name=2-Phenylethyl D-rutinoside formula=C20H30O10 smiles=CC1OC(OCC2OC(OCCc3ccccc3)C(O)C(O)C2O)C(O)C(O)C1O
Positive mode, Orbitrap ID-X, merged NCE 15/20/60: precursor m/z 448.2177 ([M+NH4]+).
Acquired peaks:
57.0333[18] C3H5O+,
71.0489[83] C4H7O+,
85.0282[88] C4H5O2+,
129.0546[100] C6H9O3+,
147.0653[50] C6H11O4+,
164.0920[30],
273.0976[15] C12H17O7+,
309.1189[33] C12H21O9+
